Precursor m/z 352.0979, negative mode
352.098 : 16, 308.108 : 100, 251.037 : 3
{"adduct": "[M-H]-", "formula": "C15H19N3O5S", "fragments": "308.108 C14H18N3O3S-", "neutral_losses": "CO2 (carbon dioxide) to 308.108", "groups": "carboxylic acid; sulfonamide; benzene ring; pyrazole", "smiles": "c1cc(OC(C)CC)cc(S(=O)(=O)Nc2cnn(C)c2C(=O)O)c1", "instrument": "Bruker timsTOF Pro 2", "collision_energy": "20 eV", "ccs": "173.2"}
